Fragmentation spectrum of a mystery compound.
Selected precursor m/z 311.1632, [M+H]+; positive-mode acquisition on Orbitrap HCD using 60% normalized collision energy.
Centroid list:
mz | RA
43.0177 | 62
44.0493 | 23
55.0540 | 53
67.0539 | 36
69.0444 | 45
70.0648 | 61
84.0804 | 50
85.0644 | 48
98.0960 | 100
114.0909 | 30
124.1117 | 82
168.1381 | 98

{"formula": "C15H23ClN4O", "smiles": "CN(c1ncc(Cl)cn1)C1CCN(CC2CCCO2)CC1"}
